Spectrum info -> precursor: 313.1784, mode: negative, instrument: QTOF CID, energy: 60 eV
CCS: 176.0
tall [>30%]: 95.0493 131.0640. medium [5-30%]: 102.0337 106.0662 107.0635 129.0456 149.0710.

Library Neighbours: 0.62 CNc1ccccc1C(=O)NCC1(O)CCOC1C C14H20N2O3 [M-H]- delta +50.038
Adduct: [M-H]-
Candidate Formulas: C18H25F3O (-0.2 ppm), C16H22N6O (+0.5 ppm), C13H28F2N2O2S (+5.5 ppm), C18H28F2S (-7.3 ppm); 22 CHNOPSFCl formulas within 10 ppm
Formula: C16H22N6O
Smiles: CNc1ccccc1C(=O)N1CCN(Cc2n[nH]c(C)n2)CC1
